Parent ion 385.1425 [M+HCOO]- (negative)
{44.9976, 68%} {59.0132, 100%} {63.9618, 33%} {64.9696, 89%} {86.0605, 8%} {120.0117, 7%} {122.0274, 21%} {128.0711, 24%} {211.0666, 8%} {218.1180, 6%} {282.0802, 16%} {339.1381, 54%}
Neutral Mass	340.1457
Formula	C16H24N2O4S
Precursor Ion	C17H25N2O6S-
Fragments	339.1381 C16H23N2O4S-; 282.0802 C13H16NO4S-; 211.0666 C10H13NO2S-; 128.0711 C6H10NO2-; 122.0274 C3H8NO2S-; 86.0605 C4H8NO-; 64.9696 HO2S-; 63.9618 O2S-
Smiles	CCCNS(=O)(=O)c1ccc(CCC(=O)N2CCOCC2)cc1
Instrument	Orbitrap ID-X
Collision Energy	NCE 60
